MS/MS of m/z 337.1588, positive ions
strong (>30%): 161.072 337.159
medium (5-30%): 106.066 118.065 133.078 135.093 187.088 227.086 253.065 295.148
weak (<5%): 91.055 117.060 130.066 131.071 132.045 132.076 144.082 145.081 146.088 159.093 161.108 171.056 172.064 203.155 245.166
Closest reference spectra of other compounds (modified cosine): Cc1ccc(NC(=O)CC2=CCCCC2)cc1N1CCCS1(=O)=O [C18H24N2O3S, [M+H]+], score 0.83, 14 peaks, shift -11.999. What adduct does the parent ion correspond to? [M+H]+. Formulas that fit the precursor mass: C7H20ClF3N10 (+0.7 ppm), C15H18F2N6O (+1.5 ppm), C17H24N2O3S (+2.3 ppm), C20H20F4 (+4.2 ppm), C11H25N6O2PS (+5.3 ppm); 51 CHNOPSFCl formulas within 10 ppm. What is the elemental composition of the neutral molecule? C17H24N2O3S. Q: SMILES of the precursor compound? CC(C)=C(C)CC(=O)Nc1ccc(C)c(N2CCCS2(=O)=O)c1. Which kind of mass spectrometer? Bruker timsTOF Pro 2. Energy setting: stepped 20/40/60 eV. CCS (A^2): 180.7.
